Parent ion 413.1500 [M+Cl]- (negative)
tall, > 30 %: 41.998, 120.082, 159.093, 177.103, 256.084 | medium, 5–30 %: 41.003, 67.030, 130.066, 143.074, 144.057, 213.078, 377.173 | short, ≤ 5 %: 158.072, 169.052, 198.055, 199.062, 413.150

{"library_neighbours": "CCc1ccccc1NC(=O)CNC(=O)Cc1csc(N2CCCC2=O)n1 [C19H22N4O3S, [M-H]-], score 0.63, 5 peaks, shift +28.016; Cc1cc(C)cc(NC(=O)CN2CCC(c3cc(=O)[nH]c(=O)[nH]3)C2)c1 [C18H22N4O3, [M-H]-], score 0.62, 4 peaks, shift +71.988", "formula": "C20H22N6O2", "smiles": "C(NC(=O)NCc1ccnc(-n2ccnc2)c1)C(=O)Nc1c(C)cccc1C", "instrument": "Orbitrap ID-X, MSn scans merged into one pseudo-MS2", "collision_energy": "merged NCE 20/30/40/60"}
